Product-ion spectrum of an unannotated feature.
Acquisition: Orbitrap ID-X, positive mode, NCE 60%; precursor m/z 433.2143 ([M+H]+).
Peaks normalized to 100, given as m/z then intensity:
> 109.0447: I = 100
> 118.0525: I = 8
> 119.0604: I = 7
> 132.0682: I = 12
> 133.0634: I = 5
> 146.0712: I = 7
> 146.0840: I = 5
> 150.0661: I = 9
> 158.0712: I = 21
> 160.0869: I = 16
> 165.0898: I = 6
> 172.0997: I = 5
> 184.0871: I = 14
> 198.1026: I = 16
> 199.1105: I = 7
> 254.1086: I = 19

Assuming [M+H]+, what neutral mass results? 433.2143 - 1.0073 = 432.2070 Da.
5 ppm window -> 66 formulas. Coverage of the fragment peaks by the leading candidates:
C16H29FN8O3S +0.7 ppm, 81%
C24H25FN6O -0.8 ppm, 100%
C16H27ClF2N10 -1.5 ppm, 81%
C19H25F5N6 +2.2 ppm, 87%
In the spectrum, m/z 150.0661 is attributed to C7H8N3O+ from C24H25FN6O, which C19H25F5N6 cannot reproduce.
On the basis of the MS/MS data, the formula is C24H25FN6O (-0.8 ppm; 15 rings and double bonds).
Peak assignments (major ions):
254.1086 C15H13FN3+, loss of C9H13N3O
198.1026 C12H12N3+, loss of C12H14FN3O
184.0871 C11H10N3+, loss of C13H16FN3O
160.0869 C9H10N3+, loss of C15H16FN3O
158.0712 C9H8N3+, loss of C15H18FN3O
150.0661 C7H8N3O+, loss of C17H18FN3
146.0712 C8H8N3+, loss of C16H18FN3O
119.0604 C7H7N2+, loss of C17H19FN4O
109.0447 C7H6F+, loss of C17H20N6O; fluorobenzyl
We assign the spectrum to Mizolastine, formula C24H25FN6O, SMILES CN(c1nccc(=O)[nH]1)C1CCN(c2nc3ccccc3n2Cc2ccc(F)cc2)CC1.
Classification: Organoheterocyclic compounds / Benzimidazoles
